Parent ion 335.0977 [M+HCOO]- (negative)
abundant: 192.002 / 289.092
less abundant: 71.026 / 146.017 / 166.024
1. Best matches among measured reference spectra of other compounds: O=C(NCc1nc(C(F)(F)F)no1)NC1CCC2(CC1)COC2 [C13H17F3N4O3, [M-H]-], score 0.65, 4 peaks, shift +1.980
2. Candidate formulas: C11H13F3N4O2 (+1.5 ppm), C16H16ClFN2 (+3.1 ppm), C9H18N6OS2 (+4.0 ppm), C13H22O3S2 (-5.3 ppm); 35 CHNOPSFCl formulas within 10 ppm
3. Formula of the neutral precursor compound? C11H13F3N4O2
4. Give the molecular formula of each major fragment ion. 289.092 C11H12F3N4O2-, 192.002 C5HF3N3O2-, 166.024 C4H3F3N3O-
5. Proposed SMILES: CC1(NC(=O)NCc2nc(C(F)(F)F)no2)CC=CC1
6. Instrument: Bruker timsTOF Pro 2
7. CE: 20 eV
8. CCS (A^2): 172.6
